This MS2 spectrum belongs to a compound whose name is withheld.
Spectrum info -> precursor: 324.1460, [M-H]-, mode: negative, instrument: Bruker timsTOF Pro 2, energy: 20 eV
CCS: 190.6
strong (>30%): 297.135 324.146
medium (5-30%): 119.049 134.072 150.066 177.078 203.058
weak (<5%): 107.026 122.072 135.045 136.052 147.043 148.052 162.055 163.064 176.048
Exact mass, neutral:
325.1539
Formula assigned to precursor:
C17H18N5O2-
Fragment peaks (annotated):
203.058 C9H7N4O2-, 177.078 C8H9N4O-, 119.049 C8H7O-
Q: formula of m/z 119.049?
C8H7O-
Seeing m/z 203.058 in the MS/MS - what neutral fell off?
C8H11N
Proposed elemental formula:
C17H19N5O2
How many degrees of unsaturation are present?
11
Key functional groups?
amide, benzene ring, pyrimidine
Which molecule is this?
N-(2,3-dimethylphenyl)-2-[methyl({3-methyl-[1,2]oxazolo[5,4-d]pyrimidin-4-yl})amino]acetamide
Predicted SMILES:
Cc1c(C)cccc1NC(=O)CN(C)c1ncnc2onc(C)c12
